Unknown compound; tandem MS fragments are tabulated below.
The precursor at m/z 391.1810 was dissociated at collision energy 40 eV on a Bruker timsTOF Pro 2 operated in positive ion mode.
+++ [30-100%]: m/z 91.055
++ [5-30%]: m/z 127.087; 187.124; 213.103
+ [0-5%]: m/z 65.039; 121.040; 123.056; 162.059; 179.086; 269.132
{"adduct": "[M+H]+", "formula": "C19H26N4O3S", "smiles": "CCc1c(C(=O)NCC2CCCN2S(C)(=O)=O)cnn1Cc1ccccc1"}
